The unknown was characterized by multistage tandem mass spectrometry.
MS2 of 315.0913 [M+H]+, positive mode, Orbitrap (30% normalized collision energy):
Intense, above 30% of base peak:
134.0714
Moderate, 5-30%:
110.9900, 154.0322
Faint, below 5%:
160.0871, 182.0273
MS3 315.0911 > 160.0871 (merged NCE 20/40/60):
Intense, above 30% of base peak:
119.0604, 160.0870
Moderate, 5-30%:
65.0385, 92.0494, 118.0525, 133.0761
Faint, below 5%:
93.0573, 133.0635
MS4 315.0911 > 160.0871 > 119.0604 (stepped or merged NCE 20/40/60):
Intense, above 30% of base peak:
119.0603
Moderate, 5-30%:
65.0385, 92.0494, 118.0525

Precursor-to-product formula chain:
C15H15N4O2S+ -(C6H5NO2S)-> C9H10N3+ -(C2H3N)-> C7H7N2+
Formula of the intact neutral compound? C15H14N4O2S
Putative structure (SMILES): CC(NC(=O)c1ccsc1)C(=O)Nc1nc2ccccc2[nH]1
Compound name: N-(1H-1,3-BENZODIAZOL-2-YL)-2-[(THIOPHEN-3-YL)FORMAMIDO]PROPANAMIDE
